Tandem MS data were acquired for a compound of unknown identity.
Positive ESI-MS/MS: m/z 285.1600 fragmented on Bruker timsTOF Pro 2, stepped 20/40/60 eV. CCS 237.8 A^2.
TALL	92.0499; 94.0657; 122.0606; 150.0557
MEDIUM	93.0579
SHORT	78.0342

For [M+H]+ the neutral molecule weighs 285.1600 - 1.0073 = 284.1527.
Formula: C17H20N2O2, +0.9 ppm, RDBE 9 (one of 24 candidates at 10 ppm).
Fragment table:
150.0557 C8H8NO2+, loss of C9H13N
122.0606 C7H8NO+, loss of C10H13NO
94.0657 C6H8N+, loss of C11H13NO2
93.0579 C6H7N+, loss of C11H14NO2
92.0499 C6H6N+, loss of C11H15NO2
78.0342 C5H4N+, loss of C12H17NO2
Rough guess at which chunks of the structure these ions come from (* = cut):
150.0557 *C(=O)COc1ccc(C)cn1
122.0606 *COc1ccc(C)cn1
94.0657 *c1ccc(C)cn1
93.0579 *c1ccc(C)cn1
Best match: O(CC(=O)Nc1c(C)cc(C)cc1C)c1ccc(C)cn1 [C17H20N2O2]
